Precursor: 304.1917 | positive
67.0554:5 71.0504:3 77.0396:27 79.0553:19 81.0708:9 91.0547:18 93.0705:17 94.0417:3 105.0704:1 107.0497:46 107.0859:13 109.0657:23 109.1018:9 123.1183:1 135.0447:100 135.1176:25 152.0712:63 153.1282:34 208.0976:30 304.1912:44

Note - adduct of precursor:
[M+H]+
Which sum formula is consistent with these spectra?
C18H25NO3
Substructure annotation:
amide, phenol, benzene ring
Canonical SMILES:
Cc1ccc(O)cc1C(=O)NC1CCOC2(CCCCC2)C1
Library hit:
5-hydroxy-2-methyl-N-{1-oxaspiro[5.5]undecan-4-yl}benzamide
MS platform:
Bruker timsTOF Pro 2
Energy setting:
20/40/60 eV combined
Collision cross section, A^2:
173.9
